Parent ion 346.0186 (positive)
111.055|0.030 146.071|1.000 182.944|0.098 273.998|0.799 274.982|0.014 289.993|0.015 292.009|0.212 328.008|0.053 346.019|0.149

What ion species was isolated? [M+H]+
Neutral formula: C15H12BrN3O2
Connectivity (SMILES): O=C1CCN(C(=O)c2ccc(Br)cc2)c2cnccc2N1
Which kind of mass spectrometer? Orbitrap ID-X
Energy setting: NCE 30
